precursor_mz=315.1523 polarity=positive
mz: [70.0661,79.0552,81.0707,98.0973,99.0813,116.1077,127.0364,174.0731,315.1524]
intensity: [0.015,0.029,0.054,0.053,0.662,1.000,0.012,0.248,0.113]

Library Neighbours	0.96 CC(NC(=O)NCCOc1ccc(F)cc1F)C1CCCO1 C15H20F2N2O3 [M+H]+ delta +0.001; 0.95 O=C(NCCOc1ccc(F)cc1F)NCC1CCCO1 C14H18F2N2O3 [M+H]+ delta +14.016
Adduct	[M+H]+
Formula	C15H20F2N2O3
Smiles	CC(NC(=O)NCCOc1ccc(F)c(F)c1)C1CCCO1
Instrument	Bruker timsTOF Pro 2
Collision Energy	20/40/60 eV combined
Ccs	170.8
